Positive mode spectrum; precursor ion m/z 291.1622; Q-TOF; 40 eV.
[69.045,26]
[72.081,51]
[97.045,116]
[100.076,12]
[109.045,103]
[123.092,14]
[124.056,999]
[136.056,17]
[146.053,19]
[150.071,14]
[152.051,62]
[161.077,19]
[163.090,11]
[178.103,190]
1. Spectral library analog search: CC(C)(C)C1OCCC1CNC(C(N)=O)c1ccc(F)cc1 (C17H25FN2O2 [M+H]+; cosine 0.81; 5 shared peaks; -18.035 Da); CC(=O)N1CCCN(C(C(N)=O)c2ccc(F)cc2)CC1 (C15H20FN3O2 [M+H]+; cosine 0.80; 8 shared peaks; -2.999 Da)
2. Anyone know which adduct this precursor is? [M+H]+
3. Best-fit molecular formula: C15H19FN4O
4. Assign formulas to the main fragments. 178.103 C11H13FN+; 152.051 C8H7FNO+; 124.056 C7H7FN+; 109.045 C7H6F+; 97.045 C6H6F+
5. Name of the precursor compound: 2-(4-fluorophenyl)-2-{[3-(1H-pyrazol-1-yl)butan-2-yl]amino}acetamide
6. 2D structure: CC(C(C)NC(C(N)=O)c1ccc(F)cc1)n1cccn1
